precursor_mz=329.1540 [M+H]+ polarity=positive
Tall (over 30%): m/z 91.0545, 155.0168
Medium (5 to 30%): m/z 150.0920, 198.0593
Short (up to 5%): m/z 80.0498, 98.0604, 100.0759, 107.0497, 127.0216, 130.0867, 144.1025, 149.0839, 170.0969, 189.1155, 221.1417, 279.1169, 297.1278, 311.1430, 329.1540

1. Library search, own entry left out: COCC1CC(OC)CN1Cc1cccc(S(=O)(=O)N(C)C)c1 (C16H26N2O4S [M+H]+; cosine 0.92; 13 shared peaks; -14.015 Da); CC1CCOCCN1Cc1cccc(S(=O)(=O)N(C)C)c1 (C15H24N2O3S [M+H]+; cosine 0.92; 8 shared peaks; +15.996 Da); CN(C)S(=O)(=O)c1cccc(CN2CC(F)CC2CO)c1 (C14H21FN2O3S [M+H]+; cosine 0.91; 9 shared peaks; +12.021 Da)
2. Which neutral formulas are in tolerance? C15H24N2O4S (+3.2 ppm), C15H27ClF2OS (+8.5 ppm), C14H23F3O5 (-9.2 ppm); 52 CHNOPSFCl formulas within 10 ppm
3. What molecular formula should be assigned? C15H24N2O4S
4. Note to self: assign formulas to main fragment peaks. 198.0593 C9H12NO2S+, 155.0168 C7H7O2S+, 150.0920 C9H12NO+, 98.0604 C5H8NO+, 91.0545 C7H7+
5. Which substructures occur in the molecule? alcohol; methoxy; tertiary amine; sulfonamide; benzene ring; pyrrolidine
6. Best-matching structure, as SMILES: COC1CC(CO)N(Cc2cccc(S(=O)(=O)N(C)C)c2)C1
7. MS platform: Bruker timsTOF Pro 2
8. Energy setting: 40 eV
9. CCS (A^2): 175.7
